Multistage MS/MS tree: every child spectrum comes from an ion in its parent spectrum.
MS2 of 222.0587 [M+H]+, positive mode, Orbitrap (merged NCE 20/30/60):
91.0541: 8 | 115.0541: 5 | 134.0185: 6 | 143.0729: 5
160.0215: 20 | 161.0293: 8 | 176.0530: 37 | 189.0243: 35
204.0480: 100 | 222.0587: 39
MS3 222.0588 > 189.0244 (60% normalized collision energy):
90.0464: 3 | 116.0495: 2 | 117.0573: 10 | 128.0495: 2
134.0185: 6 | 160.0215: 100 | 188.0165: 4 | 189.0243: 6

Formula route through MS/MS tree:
C11H12NO2S+ -(CH5O)-> C10H7NOS+
Question: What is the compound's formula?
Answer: C11H11NO2S
Question: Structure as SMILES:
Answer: Cc1ccc(C)n1-c1ccsc1C(=O)O
Question: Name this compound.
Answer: 3-(2,5-dimethyl-1H-pyrrol-1-yl)thiophene-2-carboxylic acid
